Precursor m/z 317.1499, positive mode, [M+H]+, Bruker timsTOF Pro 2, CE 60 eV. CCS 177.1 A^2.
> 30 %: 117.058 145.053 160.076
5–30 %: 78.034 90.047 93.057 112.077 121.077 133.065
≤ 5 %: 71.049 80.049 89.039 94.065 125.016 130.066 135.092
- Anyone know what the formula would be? C17H20N2O4
- Canonical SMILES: COc1ccc2[nH]cc(CC(=O)NC3CC(CC(=O)O)C3)c2c1
